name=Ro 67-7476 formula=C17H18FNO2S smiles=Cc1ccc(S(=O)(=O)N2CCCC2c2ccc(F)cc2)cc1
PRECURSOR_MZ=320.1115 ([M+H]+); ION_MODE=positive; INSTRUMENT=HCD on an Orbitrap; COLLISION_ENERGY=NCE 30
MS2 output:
strong (>30%): 149.076 [C10H10F+]
medium (5-30%): 155.016 [C7H7O2S+] 109.045 [C7H6F+]
weak (<5%): 109.065 129.070 [C10H9+]
